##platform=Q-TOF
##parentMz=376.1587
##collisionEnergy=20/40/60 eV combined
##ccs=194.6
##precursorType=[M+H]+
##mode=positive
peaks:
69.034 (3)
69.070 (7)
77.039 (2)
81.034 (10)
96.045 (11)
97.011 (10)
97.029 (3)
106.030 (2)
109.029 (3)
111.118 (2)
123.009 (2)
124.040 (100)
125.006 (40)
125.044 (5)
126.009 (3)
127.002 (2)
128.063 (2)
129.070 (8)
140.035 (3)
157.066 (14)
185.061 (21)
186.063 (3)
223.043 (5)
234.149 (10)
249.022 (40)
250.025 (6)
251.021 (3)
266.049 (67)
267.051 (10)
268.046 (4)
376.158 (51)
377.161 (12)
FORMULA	C20H25NO4S
SMILES	O=C(NC1CCCCCCC1)c1occc1CS(=O)(=O)c1ccccc1
